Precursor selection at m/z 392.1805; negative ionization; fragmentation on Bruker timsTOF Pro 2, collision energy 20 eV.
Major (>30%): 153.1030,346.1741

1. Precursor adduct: [M+HCOO]-
2. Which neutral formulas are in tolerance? C16H24F3N3O2 (+0.7 ppm), C10H26FN5O7 (+1.9 ppm), C13H25F4N3O3 (-2.6 ppm), C12H26N7O3P (-3.4 ppm), C14H23F6N3 (+7.7 ppm); 35 CHNOPSFCl formulas within 10 ppm
3. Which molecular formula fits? C16H24F3N3O2
4. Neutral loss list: CH2O2 (formic acid from the adduct) to 346.1741
5. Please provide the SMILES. NC(=O)C12CCCC1CN(C(=O)NC(C1CCCC1)C(F)(F)F)C2
6. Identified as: rac-(3aR,6aR)-N2-(1-cyclopentyl-2,2,2-trifluoroethyl)-octahydrocyclopenta[c]pyrrole-2,3a-dicarboxamide
